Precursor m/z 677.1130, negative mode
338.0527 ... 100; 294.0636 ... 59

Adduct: [2M-H]-
Formula: C15H17NO4S2
Fragments: 338.0527 C15H16NO4S2-, 294.0636 C14H16NO2S2-
Groups: carboxylic acid; aniline nitrogen; sulfonamide; benzene ring; thiophene
Smiles: Cc1cc(S(=O)(=O)N(C)c2cccc(C)c2C)sc1C(=O)O
Name: 5-[(2,3-dimethylphenyl)(methyl)sulfamoyl]-3-methylthiophene-2-carboxylic acid
Instrument: Bruker timsTOF Pro 2
Collision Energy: 20 eV
Ccs: 245.5
